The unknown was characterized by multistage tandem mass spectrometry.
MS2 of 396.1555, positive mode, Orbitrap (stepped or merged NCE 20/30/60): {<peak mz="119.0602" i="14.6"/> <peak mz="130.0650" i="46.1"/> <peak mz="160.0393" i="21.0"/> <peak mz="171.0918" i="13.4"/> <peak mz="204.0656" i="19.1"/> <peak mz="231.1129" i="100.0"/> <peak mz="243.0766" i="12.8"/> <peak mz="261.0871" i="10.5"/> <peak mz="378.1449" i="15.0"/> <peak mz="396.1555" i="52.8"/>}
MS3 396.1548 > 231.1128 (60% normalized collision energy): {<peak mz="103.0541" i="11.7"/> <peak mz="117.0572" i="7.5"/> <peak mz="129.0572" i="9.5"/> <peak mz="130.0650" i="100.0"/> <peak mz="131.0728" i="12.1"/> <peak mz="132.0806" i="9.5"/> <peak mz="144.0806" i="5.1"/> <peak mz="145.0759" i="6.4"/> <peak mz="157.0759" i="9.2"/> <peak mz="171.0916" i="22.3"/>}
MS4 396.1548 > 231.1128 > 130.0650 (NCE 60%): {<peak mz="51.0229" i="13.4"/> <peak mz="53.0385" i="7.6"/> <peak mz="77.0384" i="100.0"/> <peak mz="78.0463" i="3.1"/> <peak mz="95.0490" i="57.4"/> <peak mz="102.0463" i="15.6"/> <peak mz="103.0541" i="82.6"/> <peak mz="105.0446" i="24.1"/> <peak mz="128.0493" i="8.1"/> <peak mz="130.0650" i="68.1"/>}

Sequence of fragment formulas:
C21H22N3O5+ -(C8H7NO3)-> C13H15N2O2+ -(C4H7NO2)-> C9H8N+
Question: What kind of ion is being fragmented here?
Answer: [M+H]+
Question: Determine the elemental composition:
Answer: C21H21N3O5
Question: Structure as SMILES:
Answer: O=C1c2ccccc2C(=O)N1CC(O)CNc1ccc(N2CCOCC2=O)cc1
